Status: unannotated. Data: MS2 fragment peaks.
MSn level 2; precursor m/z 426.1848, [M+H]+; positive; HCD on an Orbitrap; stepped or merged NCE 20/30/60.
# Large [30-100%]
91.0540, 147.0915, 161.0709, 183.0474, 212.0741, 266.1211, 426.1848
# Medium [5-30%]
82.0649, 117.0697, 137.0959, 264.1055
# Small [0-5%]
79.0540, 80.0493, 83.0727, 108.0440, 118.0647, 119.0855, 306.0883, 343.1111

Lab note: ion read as [M+H]+, so M = 426.1848 - 1.0073 = 425.1775 Da.
formula_candidates=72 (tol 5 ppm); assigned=C23H27N3O3S; error=+0.5 ppm; rdbe=12
Taking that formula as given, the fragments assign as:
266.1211 C14H20NO2S+, loss of C9H8N2O
264.1055 C14H18NO2S+, loss of C9H10N2O
212.0741 C10H14NO2S+, loss of C13H14N2O
183.0474 C9H11O2S+, loss of C14H17N3O
161.0709 C9H9N2O+, loss of C14H19NO2S
147.0915 C9H11N2+, loss of C14H17NO3S
91.0540 C7H7+, loss of C16H21N3O3S; benzyl/tropylium
Everything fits 8-METHYL-3-[1-(4-PROPYLBENZENESULFONYL)PIPERIDIN-4-YL]-3,4-DIHYDROQUINAZOLIN-4-ONE, C23H27N3O3S, SMILES c1cc(CCC)ccc1S(=O)(=O)N1CCC(n2cnc3c(C)cccc3c2=O)CC1.
